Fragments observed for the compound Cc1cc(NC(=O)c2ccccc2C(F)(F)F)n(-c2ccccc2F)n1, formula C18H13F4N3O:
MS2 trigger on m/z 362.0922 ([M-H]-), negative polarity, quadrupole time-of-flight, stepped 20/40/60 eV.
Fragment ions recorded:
143.0615 24.5% C9H7N2- | 145.0273 43.1% C7H4F3- | 155.0494 17.5% | 168.0568 2.3% C10H6N3- | 170.0728 100.0% C10H8N3- | 342.0853 2.7% C18H11F3N3O- | 362.0920 57.5% C18H12F4N3O-
